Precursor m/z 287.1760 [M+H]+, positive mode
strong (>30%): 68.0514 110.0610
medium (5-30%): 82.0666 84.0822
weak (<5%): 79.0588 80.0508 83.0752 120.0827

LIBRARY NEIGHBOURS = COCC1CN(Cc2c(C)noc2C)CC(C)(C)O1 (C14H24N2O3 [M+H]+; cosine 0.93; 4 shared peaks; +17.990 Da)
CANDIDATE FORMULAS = C9H24ClFN6O (+1.1 ppm), C12H25F3N2S (-1.2 ppm), C17H22N2O2 (+2.1 ppm); 16 CHNOPSFCl formulas within 10 ppm
FORMULA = C17H22N2O2
DIAGNOSTIC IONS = 84.0822 = tetrahydropyridinium (piperidine type)
SMILES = c1ccc(OC2CCN(Cc3c(C)noc3C)CC2)cc1
INSTRUMENT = Bruker timsTOF Pro 2
COLLISION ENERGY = 60 eV
CCS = 173.7
